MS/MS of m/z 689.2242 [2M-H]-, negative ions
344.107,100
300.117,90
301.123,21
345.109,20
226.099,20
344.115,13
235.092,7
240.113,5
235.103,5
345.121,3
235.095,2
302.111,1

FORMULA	C17H19N3O3S
FRAGMENTS	300.117 C16H18N3OS-, 226.099 C13H12N3O-
SMILES	Cc1c(C(=O)O)cnn1-c1ccc(C(=O)N2CCSC(C)C2)cc1
INSTRUMENT	Bruker timsTOF Pro 2
COLLISION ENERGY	stepped 20/40/60 eV
CCS	261.5
